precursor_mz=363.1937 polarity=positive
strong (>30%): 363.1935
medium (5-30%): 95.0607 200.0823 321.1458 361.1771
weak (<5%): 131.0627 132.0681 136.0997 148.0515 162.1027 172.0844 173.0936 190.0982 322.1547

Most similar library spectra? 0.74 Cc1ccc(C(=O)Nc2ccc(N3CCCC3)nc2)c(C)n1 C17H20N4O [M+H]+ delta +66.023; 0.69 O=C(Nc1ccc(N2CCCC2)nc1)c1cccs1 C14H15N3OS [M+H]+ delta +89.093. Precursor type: [M+H]+. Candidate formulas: C17H23FN6O2 (-0.6 ppm), C20H22N6O (+2.5 ppm), C22H31ClS (+8.1 ppm), C15H30F3O4P (+8.4 ppm), C14H27ClN6O3 (+8.6 ppm); 55 CHNOPSFCl formulas within 10 ppm. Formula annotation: C20H22N6O. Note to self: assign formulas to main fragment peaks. 322.1547 C17H18N6O+; 321.1458 C17H17N6O+; 200.0823 C11H10N3O+; 95.0607 C5H7N2+. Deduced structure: Cc1cc(C)n(-c2ccc(C(=O)Nc3ccc(N4CCCC4)nc3)cn2)n1. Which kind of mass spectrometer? Bruker timsTOF Pro 2. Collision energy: stepped 20/40/60 eV. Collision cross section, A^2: 203.0.
